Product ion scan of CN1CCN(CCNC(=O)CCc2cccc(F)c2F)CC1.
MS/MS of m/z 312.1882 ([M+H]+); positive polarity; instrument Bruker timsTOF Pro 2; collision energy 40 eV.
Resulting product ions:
85.0527;3
101.1081;11
121.0458;2
127.0363;12
127.1241;4
141.0519;50
168.0625;7
212.0888;100
